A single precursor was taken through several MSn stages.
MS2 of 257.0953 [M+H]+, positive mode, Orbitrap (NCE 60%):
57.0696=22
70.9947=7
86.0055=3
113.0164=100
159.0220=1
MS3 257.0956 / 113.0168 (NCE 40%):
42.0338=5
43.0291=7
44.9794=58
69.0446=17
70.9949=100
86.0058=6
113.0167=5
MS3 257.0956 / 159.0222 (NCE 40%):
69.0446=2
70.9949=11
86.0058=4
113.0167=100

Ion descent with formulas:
C11H17N2O3S+, minus C7H12O3 gives C4H5N2S+
C11H17N2O3S+, minus C6H10O gives C5H7N2O2S+
Composition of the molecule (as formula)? C11H16N2O3S
Inferred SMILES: CC(C)(C)CC(=O)Nc1nc(CC(=O)O)cs1
